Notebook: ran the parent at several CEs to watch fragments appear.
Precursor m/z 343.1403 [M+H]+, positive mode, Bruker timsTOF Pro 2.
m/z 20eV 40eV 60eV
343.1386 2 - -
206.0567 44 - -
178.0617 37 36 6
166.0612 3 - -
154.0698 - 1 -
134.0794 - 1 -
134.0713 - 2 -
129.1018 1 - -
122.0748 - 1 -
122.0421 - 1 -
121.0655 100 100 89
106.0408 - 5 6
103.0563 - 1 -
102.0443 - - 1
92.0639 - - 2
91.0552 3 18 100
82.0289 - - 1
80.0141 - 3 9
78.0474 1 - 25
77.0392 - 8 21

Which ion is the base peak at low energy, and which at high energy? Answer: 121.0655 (C8H9O+) and 91.0552 (C7H7+), respectively.
- Anyone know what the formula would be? C17H18N4O4
- Enter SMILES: COc1cccc(CNC(=O)Cn2c(=O)c(C#N)c(C)n(C)c2=O)c1
- Chemical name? 2-(5-cyano-3,4-dimethyl-2,6-dioxo-1,2,3,6-tetrahydropyrimidin-1-yl)-N-[(3-methoxyphenyl)methyl]acetamide
